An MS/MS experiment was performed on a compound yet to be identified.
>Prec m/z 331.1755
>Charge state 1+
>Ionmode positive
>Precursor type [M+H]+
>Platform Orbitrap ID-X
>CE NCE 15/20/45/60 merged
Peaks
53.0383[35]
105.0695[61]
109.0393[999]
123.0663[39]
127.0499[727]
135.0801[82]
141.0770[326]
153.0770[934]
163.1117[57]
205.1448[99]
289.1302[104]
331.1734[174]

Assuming [M+H]+, subtracting the adduct gives 331.1755 - 1.0073 = 330.1682 Da for the neutral.
Within 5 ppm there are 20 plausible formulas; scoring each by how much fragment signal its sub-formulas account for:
C11H23N8O2P +0.2 ppm, 97%
C10H19FN10O2 +1.7 ppm, 97%
C17H22N4O3 -2.9 ppm, 97%
Equal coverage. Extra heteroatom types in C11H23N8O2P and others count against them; C17H22N4O3 stands (-2.9 ppm, RDBE 9).
Fragment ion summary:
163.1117 C11H15O+, loss of C6H8N4O2
153.0770 C6H9N4O+, loss of C11H14O2
141.0770 C5H9N4O+, loss of C12H14O2
135.0801 C9H11O+, loss of C8H12N4O2
123.0663 C5H7N4+, loss of C12H16O3
109.0393 C5H5N2O+, loss of C12H18N2O2
105.0695 C8H9+, loss of C9H14N4O3
Which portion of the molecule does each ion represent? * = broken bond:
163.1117 *COc1cc(C)ccc1C(C)C
141.0770 *NNC(=O)c1cc(C)[nH]n1
109.0393 *C(=O)c1cc(C)[nH]n1
Solution: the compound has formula C17H22N4O3 and SMILES Cc1ccc(C(C)C)c(OCC(=O)NNC(=O)c2cc(C)[nH]n2)c1.
Be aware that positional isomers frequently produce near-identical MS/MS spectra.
